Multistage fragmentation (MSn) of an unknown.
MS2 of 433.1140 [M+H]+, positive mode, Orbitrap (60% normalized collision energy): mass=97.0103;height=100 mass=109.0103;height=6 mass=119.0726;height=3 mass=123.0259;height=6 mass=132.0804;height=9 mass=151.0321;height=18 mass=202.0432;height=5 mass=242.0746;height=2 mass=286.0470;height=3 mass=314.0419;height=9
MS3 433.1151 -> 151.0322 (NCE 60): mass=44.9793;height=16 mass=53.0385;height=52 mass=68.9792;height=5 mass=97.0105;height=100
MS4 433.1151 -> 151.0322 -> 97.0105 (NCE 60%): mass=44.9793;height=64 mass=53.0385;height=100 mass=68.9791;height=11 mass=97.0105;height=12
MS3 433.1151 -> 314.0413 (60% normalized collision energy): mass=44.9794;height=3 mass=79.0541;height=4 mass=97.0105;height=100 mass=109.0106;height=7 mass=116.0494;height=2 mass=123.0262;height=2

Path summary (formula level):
C23H21N4OS2+ -(C8H9N)-> C15H12N3OS2+
1. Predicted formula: C23H20N4OS2
2. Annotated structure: O=C(CSc1nnc(Cc2cccs2)n1-c1ccccc1)N1CCc2ccccc21
